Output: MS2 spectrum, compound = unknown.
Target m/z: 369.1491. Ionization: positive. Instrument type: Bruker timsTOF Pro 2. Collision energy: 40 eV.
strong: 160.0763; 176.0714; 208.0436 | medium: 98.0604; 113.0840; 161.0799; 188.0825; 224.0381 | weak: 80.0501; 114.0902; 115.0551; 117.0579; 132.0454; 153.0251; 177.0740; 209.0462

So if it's [M+H]+, the molecule itself is 369.1491 - 1.0073 = 368.1418 Da.
At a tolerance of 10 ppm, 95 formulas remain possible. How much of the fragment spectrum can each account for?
C16H22FN4O3P +1.3 ppm, 98%
C15H18F2N6O3 +2.7 ppm, 99%
C17H24N2O5S +3.3 ppm, 100%
Consensus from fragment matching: C17H24N2O5S (+3.3 ppm error, RDBE 7).
Product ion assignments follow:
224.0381 C10H10NO3S+, loss of C7H15NO2
208.0436 C10H10NO2S+, loss of C7H15NO3
160.0763 C10H10NO+, loss of C7H15NO4S
153.0251 C7H7NOS+, loss of C10H18NO4
132.0454 C8H6NO+, loss of C9H19NO4S
113.0840 C6H11NO+, loss of C11H14NO4S
98.0604 C5H8NO+, loss of C12H17NO4S
80.0501 C5H6N+, loss of C12H19NO5S
Formula C17H24N2O5S - structure COCC1CC(OC)CN1S(=O)(=O)c1ccc(N2CCCC2=O)cc1.
